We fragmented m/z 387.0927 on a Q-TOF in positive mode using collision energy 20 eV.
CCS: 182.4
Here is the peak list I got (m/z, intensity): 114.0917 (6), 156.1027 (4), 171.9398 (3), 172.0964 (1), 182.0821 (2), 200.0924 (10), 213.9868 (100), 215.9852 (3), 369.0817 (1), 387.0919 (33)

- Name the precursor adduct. [M+H]+
- Empirical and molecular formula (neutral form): C16H23BrN2O4
- Compound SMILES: CC(C)n1cc(Br)cc1C(=O)N(CCC(=O)O)CC1CCCO1
